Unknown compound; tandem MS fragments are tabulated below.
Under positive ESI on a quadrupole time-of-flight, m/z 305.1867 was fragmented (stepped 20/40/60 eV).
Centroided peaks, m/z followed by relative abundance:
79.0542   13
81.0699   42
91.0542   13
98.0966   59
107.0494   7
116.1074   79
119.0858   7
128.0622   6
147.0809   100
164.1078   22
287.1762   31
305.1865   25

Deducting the [M+H]+ adduct from the precursor gives 305.1867 - 1.0073 = 304.1794 Da.
Considering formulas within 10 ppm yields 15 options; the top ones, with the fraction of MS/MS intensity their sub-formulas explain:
C10H24N8OS +0.1 ppm, 72%
C17H24N2O3 +2.4 ppm, 100%
C12H25ClN6O +5.2 ppm, 65%
C10H21FN8O2 +7.5 ppm, 65%
C12H22F2N6O -9.5 ppm, 65%
Formula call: C17H24N2O3 | +2.4 ppm | RDBE 7
Top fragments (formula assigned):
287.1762 C17H23N2O2+, loss of water (H2O)
147.0809 C10H11O+, loss of C7H14N2O2
116.1074 C6H14NO+, loss of C11H11NO2
98.0966 C6H12N+, loss of C11H13NO3
81.0699 C6H9+, loss of C11H16N2O3
Possible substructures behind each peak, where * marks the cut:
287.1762 *C1CCCC1CNC(=O)NCCc1ccc2c(c1)CCO2
147.0809 *CCc1ccc2c(c1)CCO2
116.1074 *NCC1CCCC1O
98.0966 *NCC1CCCC1*
Everything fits 1-[2-(2,3-dihydro-1-benzofuran-5-yl)ethyl]-3-[(2-hydroxycyclopentyl)methyl]urea, C17H24N2O3, SMILES O=C(NCCc1ccc2c(c1)CCO2)NCC1CCCC1O.
